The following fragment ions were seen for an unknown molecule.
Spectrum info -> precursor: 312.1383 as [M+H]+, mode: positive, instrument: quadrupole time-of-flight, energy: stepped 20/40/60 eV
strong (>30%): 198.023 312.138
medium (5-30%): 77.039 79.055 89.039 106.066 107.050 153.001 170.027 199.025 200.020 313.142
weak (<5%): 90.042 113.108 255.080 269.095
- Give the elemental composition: C14H21N3O3S
- Anyone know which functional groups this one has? amide, tertiary amine, sulfonamide, benzene ring, piperazine
- SMILES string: Cc1ccc(S(N)(=O)=O)cc1C(=O)N1CCN(C)CC1C
